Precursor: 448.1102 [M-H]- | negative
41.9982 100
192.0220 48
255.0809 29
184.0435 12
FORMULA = C21H24ClN3O4S
FRAGMENTS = 255.0809 C11H15N2O3S-, 192.0220 C10H7ClNO-, 41.9982 CNO-
SMILES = C(C)N(CC)S(=O)(=O)c1ccc(C(=O)NC2CC(=O)N(c3ccc(Cl)cc3)C2)cc1
INSTRUMENT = Orbitrap ID-X
COLLISION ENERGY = NCE 45%
